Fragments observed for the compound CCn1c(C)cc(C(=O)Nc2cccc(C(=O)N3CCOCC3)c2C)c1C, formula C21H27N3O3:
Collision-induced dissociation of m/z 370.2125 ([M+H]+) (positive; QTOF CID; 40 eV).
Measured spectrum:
94.0653: 0.04
95.0729: 0.05
96.0809: 0.15
122.0604: 0.04
124.1124: 0.62
150.0918: 1.00
160.0394: 0.03
283.1436: 0.02
Collision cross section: 200.5
